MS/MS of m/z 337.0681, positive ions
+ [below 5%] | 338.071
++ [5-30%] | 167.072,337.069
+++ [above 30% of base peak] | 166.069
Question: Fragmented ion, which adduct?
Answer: [M+H]+
Question: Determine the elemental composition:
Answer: C15H16N2O3S2
Question: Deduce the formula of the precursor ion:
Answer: C15H17N2O3S2+
Question: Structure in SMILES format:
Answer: C1CCCC1(NC(=O)c1ccc(C(=O)O)s1)c1nc(C)cs1
Question: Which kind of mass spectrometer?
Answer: Bruker timsTOF Pro 2
Question: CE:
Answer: 20 eV
Question: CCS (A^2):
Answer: 176.8
